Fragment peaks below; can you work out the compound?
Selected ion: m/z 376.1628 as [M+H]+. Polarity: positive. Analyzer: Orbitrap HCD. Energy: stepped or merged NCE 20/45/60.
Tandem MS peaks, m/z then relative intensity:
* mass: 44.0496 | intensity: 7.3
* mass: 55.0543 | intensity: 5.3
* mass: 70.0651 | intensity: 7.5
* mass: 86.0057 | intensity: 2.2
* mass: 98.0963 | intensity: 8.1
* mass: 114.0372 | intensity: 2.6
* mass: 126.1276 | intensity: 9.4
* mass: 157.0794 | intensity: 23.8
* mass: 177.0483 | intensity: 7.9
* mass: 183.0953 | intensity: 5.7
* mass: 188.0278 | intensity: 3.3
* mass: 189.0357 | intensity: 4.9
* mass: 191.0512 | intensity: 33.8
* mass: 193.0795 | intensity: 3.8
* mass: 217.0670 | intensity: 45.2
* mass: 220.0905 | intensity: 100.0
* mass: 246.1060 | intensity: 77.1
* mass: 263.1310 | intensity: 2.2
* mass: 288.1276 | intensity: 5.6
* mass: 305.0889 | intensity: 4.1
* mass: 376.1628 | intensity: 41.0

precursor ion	C18H26N5S2+
formula	C18H25N5S2
rdbe	9
class	Piperazines
groups	aniline nitrogen; thioether; piperazine; thiophene; pyrimidine
smiles	c12cc(CCC)sc1ncnc2N1CCN(C2=NCC(C)(C)S2)CC1
